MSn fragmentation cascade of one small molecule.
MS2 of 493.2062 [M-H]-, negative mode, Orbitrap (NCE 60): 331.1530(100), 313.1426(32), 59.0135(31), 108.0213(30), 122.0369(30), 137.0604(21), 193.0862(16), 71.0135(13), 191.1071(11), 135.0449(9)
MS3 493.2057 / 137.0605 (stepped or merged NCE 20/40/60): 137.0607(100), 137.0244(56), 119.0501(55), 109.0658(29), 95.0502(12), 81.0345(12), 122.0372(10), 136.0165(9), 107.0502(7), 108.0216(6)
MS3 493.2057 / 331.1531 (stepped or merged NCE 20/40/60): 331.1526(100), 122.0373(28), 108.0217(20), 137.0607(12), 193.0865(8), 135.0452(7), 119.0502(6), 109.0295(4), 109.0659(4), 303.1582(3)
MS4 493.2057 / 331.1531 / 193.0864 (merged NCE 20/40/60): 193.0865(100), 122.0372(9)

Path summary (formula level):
C25H33O10-, minus C17H24O8 gives C8H9O2-
C25H33O10-, minus C6H10O5 gives C19H23O5-, minus C8H10O2 gives C11H13O3-
Give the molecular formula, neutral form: C25H34O10. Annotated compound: Rubranoside A. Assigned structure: OCC1OC(OC(CCCCc2ccc(O)c(O)c2)CCc2ccc(O)c(O)c2)C(O)C(O)C1O. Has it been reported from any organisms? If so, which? Alnus hirsuta, Alnus firma and others.
